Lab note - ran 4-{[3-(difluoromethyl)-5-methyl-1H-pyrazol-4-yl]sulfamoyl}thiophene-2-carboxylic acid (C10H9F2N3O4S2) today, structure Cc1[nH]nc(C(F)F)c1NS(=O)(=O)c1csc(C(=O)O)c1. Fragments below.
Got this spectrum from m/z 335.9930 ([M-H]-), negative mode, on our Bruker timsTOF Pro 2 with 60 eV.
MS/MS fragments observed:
data = [(80.980, 17, "C4HS-"), (81.975, 11), (82.995, 100), (94.995, 5), (106.041, 7, "C5H4N3-"), (107.992, 5), (114.035, 6), (120.998, 20), (122.034, 5), (126.046, 9, "C5H5FN3-"), (126.986, 6, "C5H3O2S-"), (130.040, 12), (146.955, 4), (158.006, 5), (159.002, 5), (188.028, 9)]
Ion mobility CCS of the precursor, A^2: 165.7
